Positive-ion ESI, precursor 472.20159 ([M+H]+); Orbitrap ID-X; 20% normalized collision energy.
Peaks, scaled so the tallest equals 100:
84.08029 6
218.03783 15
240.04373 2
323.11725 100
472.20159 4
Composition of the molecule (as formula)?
C23H29N5O4S
What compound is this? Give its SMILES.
CCc1ccccc1NC(=O)C1CCCCN1S(=O)(=O)c1ccc2c(c1)nnn2CCOC
What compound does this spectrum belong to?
N-(2-ethylphenyl)-1-{[1-(2-methoxyethyl)-1H-1,2,3-benzotriazol-5-yl]sulfonyl}piperidine-2-carboxamide
